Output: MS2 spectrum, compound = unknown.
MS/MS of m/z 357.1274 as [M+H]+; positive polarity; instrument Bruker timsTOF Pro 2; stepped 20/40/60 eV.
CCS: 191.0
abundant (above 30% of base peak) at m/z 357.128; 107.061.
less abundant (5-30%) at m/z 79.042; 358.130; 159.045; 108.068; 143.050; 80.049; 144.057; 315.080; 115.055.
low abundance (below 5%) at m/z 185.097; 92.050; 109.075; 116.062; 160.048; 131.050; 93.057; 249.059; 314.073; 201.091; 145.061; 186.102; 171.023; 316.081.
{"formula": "C19H20N2O3S", "smiles": "CCCOc1ccc(S(=O)(=O)NCc2cccnc2)c2ccccc12"}
